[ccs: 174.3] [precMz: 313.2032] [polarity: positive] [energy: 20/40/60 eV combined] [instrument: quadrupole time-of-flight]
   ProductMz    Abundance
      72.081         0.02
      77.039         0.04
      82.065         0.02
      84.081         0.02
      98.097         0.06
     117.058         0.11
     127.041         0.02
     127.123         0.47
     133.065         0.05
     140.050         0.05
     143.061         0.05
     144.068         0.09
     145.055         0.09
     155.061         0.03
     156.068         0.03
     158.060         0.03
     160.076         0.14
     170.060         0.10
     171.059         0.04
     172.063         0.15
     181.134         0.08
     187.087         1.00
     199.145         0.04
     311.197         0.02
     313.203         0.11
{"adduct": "[M+H]+", "formula": "C18H24N4O", "smiles": "C1CC1N1CCN(Cc2c[nH]nc2-c2ccc(OC)cc2)CC1", "name": "1-cyclopropyl-4-{[3-(4-methoxyphenyl)-1H-pyrazol-4-yl]methyl}piperazine"}
